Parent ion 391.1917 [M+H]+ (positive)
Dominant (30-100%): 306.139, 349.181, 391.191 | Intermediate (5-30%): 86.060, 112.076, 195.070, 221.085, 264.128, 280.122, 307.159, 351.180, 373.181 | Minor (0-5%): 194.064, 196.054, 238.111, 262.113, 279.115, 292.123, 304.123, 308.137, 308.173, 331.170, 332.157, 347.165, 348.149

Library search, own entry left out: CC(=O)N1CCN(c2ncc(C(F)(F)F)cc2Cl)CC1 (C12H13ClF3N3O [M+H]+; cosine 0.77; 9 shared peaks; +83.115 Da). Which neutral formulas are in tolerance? C18H23F5N4 (+0.3 ppm), C18H26N6O2S (+1.6 ppm), C18H28F6S (+7.3 ppm); 100 CHNOPSFCl formulas within 10 ppm. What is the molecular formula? C18H26N6O2S. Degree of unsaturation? 9. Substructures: amide; thioether; piperazine; pyrimidine. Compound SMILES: C1CN(c2nc3c(c(N4CCN(C(C)=O)CC4)n2)SCC3)CCN1C(C)=O. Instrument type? Bruker timsTOF Pro 2. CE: 40 eV. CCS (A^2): 196.9.
